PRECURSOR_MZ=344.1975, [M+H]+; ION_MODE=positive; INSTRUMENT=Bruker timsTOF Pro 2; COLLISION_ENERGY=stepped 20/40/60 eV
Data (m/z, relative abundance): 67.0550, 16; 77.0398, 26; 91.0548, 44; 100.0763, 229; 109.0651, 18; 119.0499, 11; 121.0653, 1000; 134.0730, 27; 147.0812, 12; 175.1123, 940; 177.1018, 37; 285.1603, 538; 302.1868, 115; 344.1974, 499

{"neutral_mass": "343.1896", "fragments": "302.1868 C17H24N3O2+, 285.1603 C17H21N2O2+, 175.1123 C12H15O+, 121.0653 C8H9O+, 100.0763 C5H10NO+", "diagnostic_ions": "77.0398 = phenyl", "formula": "C19H25N3O3", "smiles": "COc1ccc(C2(c3nc(C(C)(C)NC(C)=O)no3)CCCC2)cc1", "name": "N-(2-{5-[1-(4-methoxyphenyl)cyclopentyl]-1,2,4-oxadiazol-3-yl}propan-2-yl)acetamide"}
